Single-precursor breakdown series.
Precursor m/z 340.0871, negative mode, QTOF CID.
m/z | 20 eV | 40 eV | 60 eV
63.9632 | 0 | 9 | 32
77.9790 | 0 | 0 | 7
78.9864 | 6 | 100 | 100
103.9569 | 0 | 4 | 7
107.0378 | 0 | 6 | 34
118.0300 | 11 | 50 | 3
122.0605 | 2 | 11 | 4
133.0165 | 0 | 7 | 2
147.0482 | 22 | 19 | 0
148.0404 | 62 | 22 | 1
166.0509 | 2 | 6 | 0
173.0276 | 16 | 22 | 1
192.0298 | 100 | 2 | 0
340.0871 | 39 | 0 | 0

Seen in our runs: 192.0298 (C9H6NO4-) tops the low-energy scan, 78.9864 (CH3O2S-) tops the high-energy scan.
ADDUCT: [M-H]-
FRAGMENTS: 192.0298 C9H6NO4-, 173.0276 C7H9O3S-, 148.0404 C8H6NO2-, 147.0482 C6H11O2S-, 122.0605 C7H8NO-, 118.0300 C7H4NO-, 107.0378 C6H5NO-, 78.9864 CH3O2S-
FORMULA: C15H19NO6S
SMILES: COc1cc(NC(=O)CS(=O)(=O)C2CCCC2)ccc1C(=O)O
